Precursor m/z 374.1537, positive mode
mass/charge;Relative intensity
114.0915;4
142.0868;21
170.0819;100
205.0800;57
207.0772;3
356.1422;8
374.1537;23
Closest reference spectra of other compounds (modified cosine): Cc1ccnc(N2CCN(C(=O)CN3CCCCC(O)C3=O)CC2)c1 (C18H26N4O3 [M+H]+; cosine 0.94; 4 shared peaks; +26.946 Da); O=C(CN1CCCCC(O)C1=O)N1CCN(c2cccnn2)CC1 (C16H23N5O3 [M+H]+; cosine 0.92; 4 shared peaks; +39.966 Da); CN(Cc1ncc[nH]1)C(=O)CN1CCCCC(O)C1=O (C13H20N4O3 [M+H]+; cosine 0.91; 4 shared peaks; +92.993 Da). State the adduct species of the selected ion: [M+H]+. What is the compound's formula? C19H23N3O3S. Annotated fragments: 205.0800 C11H13N2S+; 170.0819 C8H12NO3+; 142.0868 C7H12NO2+. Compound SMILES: Cc1nc(NC(=O)CN2CCCCC(O)C2=O)sc1Cc1ccccc1. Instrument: Bruker timsTOF Pro 2. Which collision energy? 20 eV. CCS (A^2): 193.6.
